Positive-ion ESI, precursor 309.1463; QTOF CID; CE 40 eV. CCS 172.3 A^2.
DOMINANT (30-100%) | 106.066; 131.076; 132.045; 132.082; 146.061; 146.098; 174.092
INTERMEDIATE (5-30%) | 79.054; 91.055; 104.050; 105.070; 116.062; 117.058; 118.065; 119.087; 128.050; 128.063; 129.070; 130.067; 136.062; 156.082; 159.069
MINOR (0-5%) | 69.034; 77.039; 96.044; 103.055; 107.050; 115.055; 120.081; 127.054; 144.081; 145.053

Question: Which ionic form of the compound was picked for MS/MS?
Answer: [M+H]+
Question: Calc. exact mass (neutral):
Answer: 308.1386
Question: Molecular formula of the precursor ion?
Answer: C16H17N6O+
Question: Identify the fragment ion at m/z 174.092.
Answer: C11H12NO+
Question: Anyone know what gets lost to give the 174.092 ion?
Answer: C5H5N5
Question: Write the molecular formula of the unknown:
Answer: C16H16N6O
Question: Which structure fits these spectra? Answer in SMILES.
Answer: O=C(Nc1cccc(CNc2ncnc3[nH]ncc23)c1)C1CC1
